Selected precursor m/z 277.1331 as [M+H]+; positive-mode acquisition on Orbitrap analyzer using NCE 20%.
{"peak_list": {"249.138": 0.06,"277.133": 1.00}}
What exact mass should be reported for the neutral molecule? 276.1263. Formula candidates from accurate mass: C10H20N4O3S (+0.8 ppm), C10H17F5N2O (-1.0 ppm), C18H16N2O (-1.6 ppm), C13H16F4N2 (+3.1 ppm), C12H21ClF4 (-3.5 ppm); 9 CHNOPSFCl formulas within 5 ppm. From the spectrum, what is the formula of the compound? C18H16N2O. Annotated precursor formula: C18H17N2O+. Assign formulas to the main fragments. 249.138 C17H17N2+. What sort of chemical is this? Pyridines and derivatives. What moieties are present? ketone, pyridine. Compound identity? SC66. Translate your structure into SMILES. c1cc(C=C2CCCC(=Cc3ccncc3)C2=O)ccn1.
